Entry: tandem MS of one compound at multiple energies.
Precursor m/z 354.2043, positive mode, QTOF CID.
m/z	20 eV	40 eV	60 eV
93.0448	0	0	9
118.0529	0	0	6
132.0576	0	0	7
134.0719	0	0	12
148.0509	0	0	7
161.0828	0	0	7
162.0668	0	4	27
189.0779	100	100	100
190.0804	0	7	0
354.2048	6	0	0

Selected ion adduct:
[M+H]+
Give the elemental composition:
C18H23N7O
Structure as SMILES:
Cc1nn(C)c(-n2cccn2)c1C(=O)N1CCC(c2ccnn2C)CC1
